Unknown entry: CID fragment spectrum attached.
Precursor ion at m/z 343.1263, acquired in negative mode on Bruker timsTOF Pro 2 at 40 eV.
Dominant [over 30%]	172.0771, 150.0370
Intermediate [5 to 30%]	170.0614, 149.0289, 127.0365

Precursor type [M-H]-; M(neutral) = 343.1263 + 1.0073 = 344.1336 Da.
formula_candidates=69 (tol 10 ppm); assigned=C19H18F2N2O2; error=-0.2 ppm; rdbe=11
Subformula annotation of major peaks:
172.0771 C11H10NO-, loss of C8H7F2NO
170.0614 C11H8NO-, loss of C8H9F2NO
127.0365 C7H5F2-, loss of C12H12N2O2
Structural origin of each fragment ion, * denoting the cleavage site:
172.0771 *C(C)c1ccc2c(c1)CCC(=O)N2
127.0365 *Cc1c(F)cccc1F
Confirmed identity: 2-(2,6-difluorophenyl)-N-[1-(2-oxo-1,2,3,4-tetrahydroquinolin-6-yl)ethyl]acetamide, C19H18F2N2O2, CC(NC(=O)Cc1c(F)cccc1F)c1ccc2c(c1)CCC(=O)N2
